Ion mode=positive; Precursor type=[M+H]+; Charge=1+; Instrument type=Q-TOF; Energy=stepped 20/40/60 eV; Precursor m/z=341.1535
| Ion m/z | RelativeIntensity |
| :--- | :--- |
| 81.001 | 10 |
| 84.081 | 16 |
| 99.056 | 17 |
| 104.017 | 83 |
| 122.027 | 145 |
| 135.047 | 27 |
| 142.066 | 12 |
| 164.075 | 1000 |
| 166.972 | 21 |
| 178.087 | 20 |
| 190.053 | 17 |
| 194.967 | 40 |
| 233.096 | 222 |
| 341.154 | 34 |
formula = C16H24N2O4S
smiles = Cc1cccc(OCCNC(=O)N2CCC(C)S(=O)(=O)CC2)c1
